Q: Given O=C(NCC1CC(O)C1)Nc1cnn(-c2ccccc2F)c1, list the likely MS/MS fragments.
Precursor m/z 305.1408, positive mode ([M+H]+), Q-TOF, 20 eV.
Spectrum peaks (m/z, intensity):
ABUNDANT [> 30 %] at m/z 84.0815,178.0779,204.0572,287.1308,305.1414.
LESS ABUNDANT [5–30 %] at m/z 102.0918.
LOW ABUNDANCE [≤ 5 %] at m/z 221.0837,233.0839.
